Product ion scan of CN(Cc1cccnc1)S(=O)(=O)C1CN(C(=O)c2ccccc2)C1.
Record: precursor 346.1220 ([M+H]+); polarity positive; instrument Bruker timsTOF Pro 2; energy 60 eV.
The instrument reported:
W, ≤ 5 % | 79.041 [C5H5N+]; 80.049 [C5H6N+]; 94.065 [C6H8N+]
M, 5–30 % | 92.050 [C6H6N+]; 107.061 [C6H7N2+]; 121.076 [C7H9N2+]
S, > 30 % | 77.038 [C6H5+]; 105.034 [C7H5O+]
